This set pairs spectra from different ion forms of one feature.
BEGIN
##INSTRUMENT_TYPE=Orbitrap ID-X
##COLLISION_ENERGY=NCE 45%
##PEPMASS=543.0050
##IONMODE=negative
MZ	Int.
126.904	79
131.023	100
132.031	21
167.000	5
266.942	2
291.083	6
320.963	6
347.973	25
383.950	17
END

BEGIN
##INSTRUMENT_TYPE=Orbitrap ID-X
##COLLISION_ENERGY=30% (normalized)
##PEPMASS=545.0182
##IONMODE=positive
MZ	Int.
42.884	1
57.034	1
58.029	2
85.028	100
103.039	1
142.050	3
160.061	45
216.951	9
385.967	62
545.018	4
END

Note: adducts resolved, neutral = 544.0123 from 543.0050 as [M-H]-, 544.0109 from 545.0182 as [M+H]+.
Formula: C18H18ClIN6O4
Fragments: from the [M-H]- precursor, 132.031 C5H2N5-, 131.023 C4H5NO4-, 126.904 I-
Class: Purine nucleosides
Name: 2-Cl-IB-Meca
Smiles: CNC(=O)C1OC(n2cnc3c(NCc4cccc(I)c4)nc(Cl)nc32)C(O)C1O
